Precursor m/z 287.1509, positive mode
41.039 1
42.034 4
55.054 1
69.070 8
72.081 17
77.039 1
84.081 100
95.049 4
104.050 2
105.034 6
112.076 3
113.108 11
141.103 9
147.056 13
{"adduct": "[M+H]+", "candidate_formulas": "C8H18N10S (-0.1 ppm), C15H18N4O2 (+2.3 ppm), C11H23FO7 (+2.9 ppm), C14H23ClN2O2 (-4.1 ppm), C12H22ClF3N2 (+4.4 ppm); 11 CHNOPSFCl formulas within 5 ppm", "formula": "C15H18N4O2", "diagnostic_ions": "72.081 = valine immonium", "groups": "lactam; secondary amine; benzene ring", "smiles": "CC1(C)CNC(=O)C1NCc1nnc(-c2ccccc2)o1", "instrument": "Orbitrap ID-X", "collision_energy": "60% (normalized)"}
